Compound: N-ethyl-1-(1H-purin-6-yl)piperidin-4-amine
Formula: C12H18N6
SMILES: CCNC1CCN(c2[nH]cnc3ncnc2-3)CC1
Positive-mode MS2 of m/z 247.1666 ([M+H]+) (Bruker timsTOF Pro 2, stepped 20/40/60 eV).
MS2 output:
92.025 (7), 94.040 (3), 119.036 (37), 121.051 (9), 136.061 (3), 148.062 (88), 160.062 (5), 174.078 (33), 202.109 (100), 247.167 (32)
